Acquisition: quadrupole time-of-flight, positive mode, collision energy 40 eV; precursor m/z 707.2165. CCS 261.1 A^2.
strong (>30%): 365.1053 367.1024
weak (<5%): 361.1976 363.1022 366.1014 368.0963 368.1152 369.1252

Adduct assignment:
[2M+Na]+
Anyone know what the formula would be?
C16H20ClFN2O3
Molecular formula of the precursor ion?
C32H40Cl2F2N4NaO6+
